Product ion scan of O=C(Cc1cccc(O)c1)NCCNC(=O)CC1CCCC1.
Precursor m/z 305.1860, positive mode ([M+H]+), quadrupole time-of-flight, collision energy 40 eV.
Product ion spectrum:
Major (>30%): 107.049 [C7H7O+], 154.123 [C9H16NO+], 178.087 [C10H12NO2+] | Moderate (5-30%): 83.086 [C6H11+], 134.060 [C8H8NO+], 177.102 [C10H13N2O+] | Minor (<5%): 153.139 [C9H17N2+]
Collision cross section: 182.9
